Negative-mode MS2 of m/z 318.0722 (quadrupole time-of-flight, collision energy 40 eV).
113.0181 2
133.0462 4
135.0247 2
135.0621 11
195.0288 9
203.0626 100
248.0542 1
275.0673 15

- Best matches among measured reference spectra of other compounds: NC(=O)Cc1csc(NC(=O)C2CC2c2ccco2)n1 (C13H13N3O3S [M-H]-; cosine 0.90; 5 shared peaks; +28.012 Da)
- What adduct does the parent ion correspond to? [M-H]-
- Molecular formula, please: C15H14FN3O2S
- Structure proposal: Fc1ccc(C2(C(=O)Nc3nc(CC(N)=O)cs3)CC2)cc1
- Compound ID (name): N-[4-(carbamoylmethyl)-1,3-thiazol-2-yl]-1-(4-fluorophenyl)cyclopropane-1-carboxamide
